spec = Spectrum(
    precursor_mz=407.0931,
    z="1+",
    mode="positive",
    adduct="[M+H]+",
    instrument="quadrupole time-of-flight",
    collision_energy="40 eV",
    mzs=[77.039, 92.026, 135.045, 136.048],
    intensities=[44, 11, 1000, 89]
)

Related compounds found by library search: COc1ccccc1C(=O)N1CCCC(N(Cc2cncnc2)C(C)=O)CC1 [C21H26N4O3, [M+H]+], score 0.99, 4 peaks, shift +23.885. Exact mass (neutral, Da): 406.0851. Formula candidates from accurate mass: C20H20Cl2N2O3 (+1.8 ppm), C13H23ClO12 (-4.9 ppm), C12H15FN6O9 (-6.5 ppm), C11H19F5O10 (-9.9 ppm); 227 CHNOPSFCl formulas within 10 ppm. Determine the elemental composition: C20H20Cl2N2O3. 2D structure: COc1ccccc1C(=O)N1CCCN(C(=O)c2cc(Cl)cc(Cl)c2)CC1. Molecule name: 1-(3,5-dichlorobenzoyl)-4-(2-methoxybenzoyl)-1,4-diazepane.
